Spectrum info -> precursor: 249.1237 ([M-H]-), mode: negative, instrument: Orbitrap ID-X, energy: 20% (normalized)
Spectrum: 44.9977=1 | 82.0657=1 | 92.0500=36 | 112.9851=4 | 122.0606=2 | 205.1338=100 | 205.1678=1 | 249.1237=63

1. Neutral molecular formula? C13H18N2O3
2. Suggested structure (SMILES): Cc1cncc(C(=O)NC(CC(C)C)C(=O)O)c1
3. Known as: (2R)-4-methyl-2-[(5-methylpyridin-3-yl)formamido]pentanoic acid
